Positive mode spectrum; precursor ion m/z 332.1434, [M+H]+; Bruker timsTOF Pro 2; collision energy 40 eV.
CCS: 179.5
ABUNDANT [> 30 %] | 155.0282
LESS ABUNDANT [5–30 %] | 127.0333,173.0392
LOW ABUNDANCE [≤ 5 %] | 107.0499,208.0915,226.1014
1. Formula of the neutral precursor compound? C17H21N3O2S
2. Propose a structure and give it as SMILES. CCNc1nc(C(=O)N2Cc3ccccc3OC(C)(C)C2)cs1
